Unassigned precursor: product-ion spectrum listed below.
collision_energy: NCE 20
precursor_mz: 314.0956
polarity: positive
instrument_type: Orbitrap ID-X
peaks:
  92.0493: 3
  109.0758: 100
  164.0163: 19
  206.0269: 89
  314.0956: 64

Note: [M+H]+ assumed; M = 314.0956 - 1.0073 = 313.0883 Da.
Accurate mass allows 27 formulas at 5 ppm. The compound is C16H15N3O2S (-0.6 ppm, 11 rings plus double bonds).
Diagnostic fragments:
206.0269 C10H8NO2S+, loss of C6H8N2
164.0163 C8H6NOS+, loss of C8H10N2O
109.0758 C6H9N2+, loss of C10H7NO2S
Observed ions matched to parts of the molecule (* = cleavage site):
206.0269 *C(=O)CC1Sc2ccccc2NC1=O
164.0163 *C1Sc2ccccc2NC1=O
109.0758 *NCc1cccnc1
Answer: 2-(3-oxo-3,4-dihydro-2H-1,4-benzothiazin-2-yl)-N-(3-pyridinylmethyl)acetamide; C16H15N3O2S; O=C(CC1Sc2ccccc2NC1=O)NCc1cccnc1
